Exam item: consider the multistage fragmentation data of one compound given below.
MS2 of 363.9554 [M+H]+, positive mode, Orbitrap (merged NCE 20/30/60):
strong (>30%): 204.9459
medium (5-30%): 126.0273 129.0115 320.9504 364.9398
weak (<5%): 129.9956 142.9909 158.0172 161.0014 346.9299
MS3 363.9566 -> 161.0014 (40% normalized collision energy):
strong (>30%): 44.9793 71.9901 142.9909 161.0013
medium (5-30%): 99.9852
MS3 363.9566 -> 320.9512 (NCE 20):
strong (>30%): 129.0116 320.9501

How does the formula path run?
C11H9BrF2N3O2S+ -(CHNO)-> C10H8BrF2N2OS+
Question: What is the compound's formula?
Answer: C11H8BrF2N3O2S
Question: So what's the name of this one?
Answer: 5-Amino-3-((4-bromo-2,6-difluorobenzyl)oxy)isothiazole-4-carboxamide
Question: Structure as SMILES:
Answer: NC(=O)c1c(OCc2c(F)cc(Br)cc2F)nsc1N
